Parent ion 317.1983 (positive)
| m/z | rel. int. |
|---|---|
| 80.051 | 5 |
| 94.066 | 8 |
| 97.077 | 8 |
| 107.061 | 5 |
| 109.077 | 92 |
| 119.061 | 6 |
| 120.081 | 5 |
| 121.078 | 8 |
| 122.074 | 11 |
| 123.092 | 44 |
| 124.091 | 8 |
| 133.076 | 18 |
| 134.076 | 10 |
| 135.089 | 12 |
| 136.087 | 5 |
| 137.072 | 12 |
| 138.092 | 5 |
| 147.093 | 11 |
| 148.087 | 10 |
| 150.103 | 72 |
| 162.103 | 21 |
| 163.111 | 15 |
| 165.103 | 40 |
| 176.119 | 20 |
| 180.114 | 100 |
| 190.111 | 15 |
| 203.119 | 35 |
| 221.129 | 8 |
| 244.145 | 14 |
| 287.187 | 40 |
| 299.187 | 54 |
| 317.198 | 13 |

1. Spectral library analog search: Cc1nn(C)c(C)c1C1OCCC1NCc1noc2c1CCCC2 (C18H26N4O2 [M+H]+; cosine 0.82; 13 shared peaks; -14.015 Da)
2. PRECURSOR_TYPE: [M+H]+
3. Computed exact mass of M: 316.1899
4. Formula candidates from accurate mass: C14H25FN4O3 (-0.1 ppm), C15H29N2O3P (-1.8 ppm), C17H24N4O2 (+3.5 ppm); 19 CHNOPSFCl formulas within 10 ppm
5. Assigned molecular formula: C17H24N4O2
6. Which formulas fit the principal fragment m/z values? 299.187 C17H23N4O+, 287.187 C16H23N4O+, 203.119 C12H15N2O+, 180.114 C9H14N3O+, 165.103 C9H13N2O+, 150.103 C8H12N3+, 123.092 C7H11N2+, 109.077 C6H9N2+
7. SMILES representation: Cc1c(C2OCCC2NCc2noc3c2CCCC3)cnn1C
8. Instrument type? Bruker timsTOF Pro 2
9. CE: stepped 20/40/60 eV
10. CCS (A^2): 176.8
